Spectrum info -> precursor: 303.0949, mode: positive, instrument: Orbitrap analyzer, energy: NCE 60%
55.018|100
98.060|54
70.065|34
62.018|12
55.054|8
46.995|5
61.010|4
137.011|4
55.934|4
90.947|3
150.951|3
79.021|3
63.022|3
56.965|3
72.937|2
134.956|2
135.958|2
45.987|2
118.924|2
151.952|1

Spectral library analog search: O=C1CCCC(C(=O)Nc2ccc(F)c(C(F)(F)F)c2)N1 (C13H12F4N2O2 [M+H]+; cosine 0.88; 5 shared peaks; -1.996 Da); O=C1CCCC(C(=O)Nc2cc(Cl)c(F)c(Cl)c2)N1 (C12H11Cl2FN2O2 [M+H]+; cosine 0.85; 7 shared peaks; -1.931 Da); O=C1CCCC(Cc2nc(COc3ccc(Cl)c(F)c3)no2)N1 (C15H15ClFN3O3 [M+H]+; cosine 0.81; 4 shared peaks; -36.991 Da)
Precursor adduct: [M+H]+
Formula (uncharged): C13H13F3N2O3
Enter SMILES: O=C1CCCC(C(=O)Nc2ccc(OC(F)F)c(F)c2)N1
